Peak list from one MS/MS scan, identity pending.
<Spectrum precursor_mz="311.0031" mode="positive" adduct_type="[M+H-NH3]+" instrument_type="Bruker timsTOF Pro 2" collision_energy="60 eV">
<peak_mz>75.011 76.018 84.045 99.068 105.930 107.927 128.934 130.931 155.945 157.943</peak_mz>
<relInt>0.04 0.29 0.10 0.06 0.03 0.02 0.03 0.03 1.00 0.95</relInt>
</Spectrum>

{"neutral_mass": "327.0219", "precursor_ion": "C12H12BrN2O3+", "fragments": "155.945 C5H3BrN+, 99.068 C5H9NO+, 84.045 C4H6NO+, 76.018 C5H2N+, 75.011 C5HN+", "formula": "C12H14BrN3O3", "rdbe": "7", "groups": "amide, pyridine, morpholine, aryl bromide", "smiles": "CC1OCCN(C(=O)c2ccc(Br)cn2)C1C(N)=O", "name": "(2R,3S)-4-(5-bromopyridine-2-carbonyl)-2-methylmorpholine-3-carboxamide"}
